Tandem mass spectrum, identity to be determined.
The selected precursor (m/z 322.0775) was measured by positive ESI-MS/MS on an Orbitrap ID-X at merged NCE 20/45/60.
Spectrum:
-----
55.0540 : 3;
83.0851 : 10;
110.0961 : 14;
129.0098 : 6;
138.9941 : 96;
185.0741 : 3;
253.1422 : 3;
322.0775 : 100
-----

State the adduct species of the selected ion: [M+H]+
From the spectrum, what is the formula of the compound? C15H16ClN3OS
Enter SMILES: Clc1ccc(C(=O)Nc2nnc(C3CCCCC3)s2)cc1
